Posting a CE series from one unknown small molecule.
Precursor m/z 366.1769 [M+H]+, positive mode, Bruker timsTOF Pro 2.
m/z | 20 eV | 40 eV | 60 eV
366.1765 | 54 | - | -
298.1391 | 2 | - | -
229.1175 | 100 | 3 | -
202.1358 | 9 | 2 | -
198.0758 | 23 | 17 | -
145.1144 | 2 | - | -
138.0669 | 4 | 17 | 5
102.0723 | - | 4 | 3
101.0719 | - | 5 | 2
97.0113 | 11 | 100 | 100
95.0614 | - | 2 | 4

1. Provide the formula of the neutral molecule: C17H24FN5OS
2. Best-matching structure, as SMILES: CN(CC1CC(F)CN1Cc1cccs1)C(=O)NCCn1cccn1
